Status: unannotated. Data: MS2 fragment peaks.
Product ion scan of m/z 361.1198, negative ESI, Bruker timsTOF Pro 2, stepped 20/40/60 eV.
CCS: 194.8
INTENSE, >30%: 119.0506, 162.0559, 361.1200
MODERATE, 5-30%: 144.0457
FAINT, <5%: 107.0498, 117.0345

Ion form [M-H]-; neutral M computed as 361.1198 + 1.0073 = 362.1271.
10 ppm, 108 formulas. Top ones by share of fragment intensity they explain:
C14H18N8O2S -0.7 ppm, 100%
C21H18N2O4 +1.2 ppm, 100%
C18H19FN2O5 -2.0 ppm, 100%
C11H16F2N8O4 +2.3 ppm, 100%
Tied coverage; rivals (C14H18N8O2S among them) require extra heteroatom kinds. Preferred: C21H18N2O4, +1.2 ppm, RDBE 14.
Given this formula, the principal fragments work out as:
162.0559 C9H8NO2-, loss of C12H9NO2
144.0457 C9H6NO-, loss of C12H11NO3
119.0506 C8H7O-, loss of C13H10N2O3
Q: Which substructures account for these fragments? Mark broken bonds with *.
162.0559 *NC(=O)C1Cc2ccccc2O1
119.0506 *C1Cc2ccccc2O1
Result: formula C21H18N2O4, SMILES c1ccc2c(c1)OC(C(=O)NCc1ccc(NC(=O)c3ccco3)cc1)C2
Closely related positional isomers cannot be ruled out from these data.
